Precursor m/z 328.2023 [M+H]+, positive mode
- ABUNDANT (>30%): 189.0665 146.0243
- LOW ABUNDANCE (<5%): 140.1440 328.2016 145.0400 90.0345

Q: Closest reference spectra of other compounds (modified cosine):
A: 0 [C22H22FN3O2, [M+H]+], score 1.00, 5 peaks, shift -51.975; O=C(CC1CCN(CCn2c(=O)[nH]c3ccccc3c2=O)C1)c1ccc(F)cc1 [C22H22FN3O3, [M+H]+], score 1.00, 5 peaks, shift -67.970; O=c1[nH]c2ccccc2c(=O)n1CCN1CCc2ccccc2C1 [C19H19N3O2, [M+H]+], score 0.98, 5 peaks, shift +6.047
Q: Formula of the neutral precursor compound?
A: C19H25N3O2
Q: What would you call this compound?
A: 2-(decahydroisoquinolin-2-yl)-3-(2-hydroxyethyl)-3,4-dihydroquinazolin-4-one
Q: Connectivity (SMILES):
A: O=c1c2ccccc2nc(N2CCC3CCCCC3C2)n1CCO
Q: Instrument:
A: Bruker timsTOF Pro 2
Q: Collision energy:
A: 40 eV
Q: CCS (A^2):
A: 179.4
